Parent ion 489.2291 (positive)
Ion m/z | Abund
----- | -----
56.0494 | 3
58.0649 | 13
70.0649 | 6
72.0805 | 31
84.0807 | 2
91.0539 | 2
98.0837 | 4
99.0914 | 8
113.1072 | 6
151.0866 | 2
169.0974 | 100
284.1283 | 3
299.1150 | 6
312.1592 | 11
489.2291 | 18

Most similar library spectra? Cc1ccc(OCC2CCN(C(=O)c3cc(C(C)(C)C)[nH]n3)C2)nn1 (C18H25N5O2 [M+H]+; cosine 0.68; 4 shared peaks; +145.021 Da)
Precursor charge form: [M+H]+
Which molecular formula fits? C23H32N6O4S
Propose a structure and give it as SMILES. C1CN(CC)CCN1S(=O)(=O)c1ccc(OCC)c(-c2nc(=O)c3c(C)nc(CCC)n3[nH]2)c1
Instrument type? Orbitrap ID-X
Which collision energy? merged NCE 20/60
